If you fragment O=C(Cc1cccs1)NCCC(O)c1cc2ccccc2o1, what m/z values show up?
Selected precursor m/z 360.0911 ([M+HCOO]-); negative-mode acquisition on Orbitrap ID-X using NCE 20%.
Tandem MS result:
44.9976  100, 314.0847  53, 140.0168  37, 41.9980  13, 190.0863  10, 196.0428  5, 173.0599  3
